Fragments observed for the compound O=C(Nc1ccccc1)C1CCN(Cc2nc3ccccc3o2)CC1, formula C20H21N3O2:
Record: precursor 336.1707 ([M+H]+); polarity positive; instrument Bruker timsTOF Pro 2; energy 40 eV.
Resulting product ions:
Product m/z  RelativeIntensity  Annotation
217.134  100  C13H17N2O+
96.081  32  C6H10N+
174.092  23  C11H12NO+
132.045  12  C8H6NO+
124.076  10  C7H10NO+
188.107  6  C12H14NO+
243.113  6  C14H15N2O2+
Ion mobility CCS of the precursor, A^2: 186.4
